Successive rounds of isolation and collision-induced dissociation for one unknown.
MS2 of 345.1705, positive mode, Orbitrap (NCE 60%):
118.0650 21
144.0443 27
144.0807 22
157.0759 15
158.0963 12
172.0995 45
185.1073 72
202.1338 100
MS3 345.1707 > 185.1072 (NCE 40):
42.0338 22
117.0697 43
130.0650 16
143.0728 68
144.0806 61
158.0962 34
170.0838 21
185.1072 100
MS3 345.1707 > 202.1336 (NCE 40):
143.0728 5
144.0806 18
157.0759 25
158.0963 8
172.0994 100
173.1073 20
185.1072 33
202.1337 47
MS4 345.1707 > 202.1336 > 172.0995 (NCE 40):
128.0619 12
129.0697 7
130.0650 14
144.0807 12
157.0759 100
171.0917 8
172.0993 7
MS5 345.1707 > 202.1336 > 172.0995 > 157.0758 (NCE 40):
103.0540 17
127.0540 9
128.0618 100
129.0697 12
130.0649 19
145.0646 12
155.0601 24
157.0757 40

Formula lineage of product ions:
C21H21N4O+ -(C9H8N2O)-> C12H13N2+
C21H21N4O+ -(C9H5NO)-> C12H16N3+ -(CH4N)-> C11H12N2+ -(CH3)-> C10H9N2+
Q: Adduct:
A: [M+H]+
Q: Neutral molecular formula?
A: C21H20N4O
Q: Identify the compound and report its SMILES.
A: Cn1nccc1-c1ccc(CCNC(=O)c2cc3ccccc3[nH]2)cc1
